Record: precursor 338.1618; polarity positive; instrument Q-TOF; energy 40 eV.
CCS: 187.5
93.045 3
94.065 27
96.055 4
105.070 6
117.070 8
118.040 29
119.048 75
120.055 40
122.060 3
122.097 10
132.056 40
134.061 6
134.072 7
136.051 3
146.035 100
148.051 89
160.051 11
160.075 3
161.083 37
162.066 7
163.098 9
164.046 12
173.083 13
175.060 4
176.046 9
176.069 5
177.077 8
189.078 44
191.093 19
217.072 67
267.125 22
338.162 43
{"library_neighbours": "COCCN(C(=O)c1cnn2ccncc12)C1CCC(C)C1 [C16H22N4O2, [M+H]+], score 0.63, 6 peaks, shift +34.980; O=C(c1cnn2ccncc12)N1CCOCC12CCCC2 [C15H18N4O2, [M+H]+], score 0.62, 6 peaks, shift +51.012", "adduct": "[M+H]+", "candidate_formulas": "C18H19N5O2 (+1.9 ppm), C14H24FNO7 (+2.5 ppm), C15H25F2NO3S (+6.5 ppm), C9H22F3N5O5 (-8.2 ppm), C12H24ClN5O4 (+8.4 ppm); 38 CHNOPSFCl formulas within 10 ppm", "formula": "C18H19N5O2", "smiles": "Cc1ccc(C)c(NC(=O)CN(C)C(=O)c2ccc3nncn3c2)c1", "name": "N-(2,5-dimethylphenyl)-2-(N-methyl-1-{[1,2,4]triazolo[4,3-a]pyridin-6-yl}formamido)acetamide"}
